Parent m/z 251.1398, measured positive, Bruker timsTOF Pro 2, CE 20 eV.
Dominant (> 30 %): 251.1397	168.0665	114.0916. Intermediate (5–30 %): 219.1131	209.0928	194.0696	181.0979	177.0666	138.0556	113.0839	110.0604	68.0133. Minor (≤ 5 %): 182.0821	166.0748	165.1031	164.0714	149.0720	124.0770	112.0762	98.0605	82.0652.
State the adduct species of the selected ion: [M+H]+. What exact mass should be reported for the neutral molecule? 250.1317. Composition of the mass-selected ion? C13H19N2O3+. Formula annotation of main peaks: 219.1131 C12H15N2O2+; 209.0928 C10H13N2O3+; 194.0696 C9H10N2O3+; 181.0979 C9H13N2O2+; 177.0666 C9H9N2O2+; 138.0556 C7H8NO2+; 110.0604 C6H8NO+; 68.0133 C3H2NO+. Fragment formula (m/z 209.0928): C10H13N2O3+. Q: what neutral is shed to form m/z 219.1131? CH4O. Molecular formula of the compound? C13H18N2O3. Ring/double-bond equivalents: 6. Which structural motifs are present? amide, tertiary amine, benzene ring. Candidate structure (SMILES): CCN(C)CC(=O)Nc1ccc2c(c1)OCCO2.
